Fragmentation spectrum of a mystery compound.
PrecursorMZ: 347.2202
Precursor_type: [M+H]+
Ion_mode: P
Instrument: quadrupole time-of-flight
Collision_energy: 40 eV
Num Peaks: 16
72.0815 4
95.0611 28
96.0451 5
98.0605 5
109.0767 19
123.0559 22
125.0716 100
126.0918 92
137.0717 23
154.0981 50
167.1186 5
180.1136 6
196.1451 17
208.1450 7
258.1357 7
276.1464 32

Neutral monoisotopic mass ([M+H]+): 347.2202 - 1.0073 = 346.2129 Da
Within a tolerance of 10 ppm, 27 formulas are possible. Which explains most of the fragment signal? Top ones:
C14H27FN6O3 +0.2 ppm, 91%
C15H31N4O3P -1.3 ppm, 91%
C17H26N6O2 +3.5 ppm, 100%
C14H30N6O2S -6.3 ppm, 91%
The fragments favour C17H26N6O2 (+3.5 ppm; RDBE 8).
Peak-by-peak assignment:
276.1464 C13H18N5O2+, loss of C4H9N
154.0981 C7H12N3O+, loss of C10H15N3O
137.0717 C7H9N2O+, loss of C10H18N4O
126.0918 C7H12NO+, loss of C10H15N5O
125.0716 C6H9N2O+, loss of C11H18N4O
123.0559 C6H7N2O+, loss of C11H20N4O
95.0611 C5H7N2+, loss of C12H20N4O2
Annotation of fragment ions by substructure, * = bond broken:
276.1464 *OC(CNC(=O)Cc1cc(C)[nH]n1)C(*)c1cncn1C
154.0981 *CNC(=O)Cc1cc(C)[nH]n1
126.0918 *CC1OCCN(CC)C1*
125.0716 *C(=O)Cc1cc(C)[nH]n1
Best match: CCN1CCOC(CNC(=O)Cc2cc(C)[nH]n2)C1c1cncn1C [C17H26N6O2]
